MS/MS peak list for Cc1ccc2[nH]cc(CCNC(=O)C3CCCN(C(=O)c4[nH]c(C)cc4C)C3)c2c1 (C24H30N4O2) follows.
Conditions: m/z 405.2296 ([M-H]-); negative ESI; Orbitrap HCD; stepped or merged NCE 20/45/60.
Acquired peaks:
|m/e|Abund|Annotation|
|---|---|---|
|405.2294|100|C24H29N4O2-|
|284.1761|59|C17H22N3O-|
|127.0870|49|C6H11N2O-|
|137.0713|43|C7H9N2O-|
|41.9980|26|CNO-|
|94.0656|20|C6H8N-|
